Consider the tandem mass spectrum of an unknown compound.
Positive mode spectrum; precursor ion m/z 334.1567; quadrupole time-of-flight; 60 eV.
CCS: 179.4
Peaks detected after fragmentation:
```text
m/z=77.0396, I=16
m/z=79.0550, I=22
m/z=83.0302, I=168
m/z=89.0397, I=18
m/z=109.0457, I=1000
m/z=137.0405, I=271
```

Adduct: [M+H]+. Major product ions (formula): 137.0405 C8H6FO+; 109.0457 C7H6F+. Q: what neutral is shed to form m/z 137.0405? C9H15N3O2. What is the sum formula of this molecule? C17H20FN3O3. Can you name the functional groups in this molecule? amide; alcohol; benzene ring; aryl fluoride. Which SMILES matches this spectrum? Cc1noc(C2CC(O)C(CNC(=O)c3cccc(F)c3C)C2)n1.
